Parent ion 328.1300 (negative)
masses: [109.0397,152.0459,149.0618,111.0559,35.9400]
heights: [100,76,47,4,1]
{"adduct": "[M-H]-", "neutral_mass": "329.1376", "candidate_formulas": "C17H19N3O4 (-0.8 ppm), C13H23F3NO3P (+1.6 ppm), C10H25ClN5O3P (-3.3 ppm), C16H24ClNO4 (-6.4 ppm), C12H25FNO6P (-9.3 ppm); 48 CHNOPSFCl formulas within 10 ppm", "formula": "C17H19N3O4", "fragments": "152.0459 C6H6N3O2-; 149.0618 C9H9O2-; 109.0397 C5H5N2O-", "smiles": "CC(NC(=O)c1ccc(=O)n(C)n1)C(Cc1ccccc1)C(=O)O", "instrument": "Bruker timsTOF Pro 2", "collision_energy": "40 eV", "ccs": "185.4"}
